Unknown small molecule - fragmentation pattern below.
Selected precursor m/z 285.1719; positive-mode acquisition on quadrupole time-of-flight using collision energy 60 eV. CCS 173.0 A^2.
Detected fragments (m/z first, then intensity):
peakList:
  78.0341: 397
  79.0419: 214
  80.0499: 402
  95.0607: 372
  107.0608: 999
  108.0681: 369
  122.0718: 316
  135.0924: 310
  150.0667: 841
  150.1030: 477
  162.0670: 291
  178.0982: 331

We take [M+H]+, so the intact neutral weighs 285.1719 - 1.0073 = 284.1646 Da.
Formula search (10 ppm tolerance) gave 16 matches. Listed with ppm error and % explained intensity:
C13H21FN4O2 -0.8 ppm, 95%
C16H20N4O +3.2 ppm, 100%
C9H17FN10 +8.6 ppm, 72%
C13H24N4OS -8.7 ppm, 95%
C16H20N4O is favoured by the fragmentation data (+3.2 ppm; RDBE 9).
Fragment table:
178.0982 C9H12N3O+, loss of C7H9N
150.1030 C8H12N3+, loss of C8H9NO
108.0681 C6H8N2+, loss of C10H13N2O
107.0608 C6H7N2+, loss of C10H14N2O
95.0607 C5H7N2+, loss of C11H14N2O
80.0499 C5H6N+, loss of C11H15N3O
78.0341 C5H4N+, loss of C11H17N3O
Pretty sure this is CCN(CC)c1ccc(CNC(=O)c2ccccn2)cn1 - formula checks out as C16H20N4O.
